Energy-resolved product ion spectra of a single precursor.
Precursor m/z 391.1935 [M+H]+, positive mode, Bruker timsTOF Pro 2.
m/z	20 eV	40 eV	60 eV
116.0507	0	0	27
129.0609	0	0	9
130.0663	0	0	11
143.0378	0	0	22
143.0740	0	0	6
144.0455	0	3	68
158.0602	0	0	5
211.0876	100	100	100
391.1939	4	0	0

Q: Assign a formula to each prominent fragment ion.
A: 211.0876 C13H11N2O+, 144.0455 C9H6NO+
Q: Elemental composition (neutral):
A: C23H23FN4O
Q: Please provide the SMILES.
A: N#CCCCn1cc(C(=O)N2CCN(c3ccc(F)cc3)CC2)c2ccccc21
